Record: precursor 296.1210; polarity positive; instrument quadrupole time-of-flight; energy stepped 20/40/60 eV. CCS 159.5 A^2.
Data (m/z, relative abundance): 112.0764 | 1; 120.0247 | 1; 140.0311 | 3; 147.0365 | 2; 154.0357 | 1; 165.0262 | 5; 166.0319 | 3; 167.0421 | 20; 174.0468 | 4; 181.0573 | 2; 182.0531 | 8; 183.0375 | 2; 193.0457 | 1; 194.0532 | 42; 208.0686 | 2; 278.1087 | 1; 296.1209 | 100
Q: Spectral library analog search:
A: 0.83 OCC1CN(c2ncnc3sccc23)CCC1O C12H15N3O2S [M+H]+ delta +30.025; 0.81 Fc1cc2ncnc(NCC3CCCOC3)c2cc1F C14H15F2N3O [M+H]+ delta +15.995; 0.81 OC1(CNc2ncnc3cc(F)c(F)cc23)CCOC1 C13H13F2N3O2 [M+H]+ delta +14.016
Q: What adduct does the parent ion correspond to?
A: [M+H]+
Q: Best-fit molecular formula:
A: C14H15F2N3O2
Q: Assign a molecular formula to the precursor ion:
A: C14H16F2N3O2+
Q: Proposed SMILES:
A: OCC1CN(c2ncnc3c(F)c(F)ccc23)CCC1O
